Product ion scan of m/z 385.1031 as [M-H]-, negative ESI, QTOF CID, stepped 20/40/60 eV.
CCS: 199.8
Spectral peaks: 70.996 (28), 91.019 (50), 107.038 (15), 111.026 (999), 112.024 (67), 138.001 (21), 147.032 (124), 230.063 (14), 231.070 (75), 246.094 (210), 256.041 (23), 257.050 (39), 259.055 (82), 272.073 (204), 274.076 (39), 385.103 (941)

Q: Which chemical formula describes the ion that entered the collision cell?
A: C20H18FN2O3S-
Q: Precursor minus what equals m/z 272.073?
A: C5H7NS
Q: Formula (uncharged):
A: C20H19FN2O3S
Q: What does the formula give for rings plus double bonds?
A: 12
Q: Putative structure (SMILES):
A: COc1ccc(COc2cccc(F)c2)cc1NC(=O)Cc1csc(C)n1
